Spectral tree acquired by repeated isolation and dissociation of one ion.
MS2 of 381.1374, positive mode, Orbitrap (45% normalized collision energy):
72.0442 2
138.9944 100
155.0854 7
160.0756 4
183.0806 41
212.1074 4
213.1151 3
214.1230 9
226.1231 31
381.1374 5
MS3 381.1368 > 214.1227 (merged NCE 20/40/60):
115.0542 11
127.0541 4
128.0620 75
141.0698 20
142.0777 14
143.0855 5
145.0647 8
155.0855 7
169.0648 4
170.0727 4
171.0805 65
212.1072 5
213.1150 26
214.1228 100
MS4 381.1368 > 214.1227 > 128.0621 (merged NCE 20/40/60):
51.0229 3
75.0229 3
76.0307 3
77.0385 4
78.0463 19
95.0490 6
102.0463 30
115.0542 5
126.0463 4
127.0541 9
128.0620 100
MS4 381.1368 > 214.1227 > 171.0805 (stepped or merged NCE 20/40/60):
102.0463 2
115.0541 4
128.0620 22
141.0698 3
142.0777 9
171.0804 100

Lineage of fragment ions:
C22H22ClN2O2+ -(C8H6ClNO)-> C14H16NO+ -(C4H8NO)-> C10H8+
C22H22ClN2O2+ -(C8H6ClNO)-> C14H16NO+ -(C2H5N)-> C12H11O+
Which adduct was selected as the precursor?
[M+H]+
MolecularFormula:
C22H21ClN2O2
Identify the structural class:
Benzenoids > Benzene and substituted derivatives > Benzoyl derivatives
Structural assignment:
O=C(c1ccc(Cl)cc1)N1CCC(=Cc2ccc(C3=NCCO3)cc2)CC1
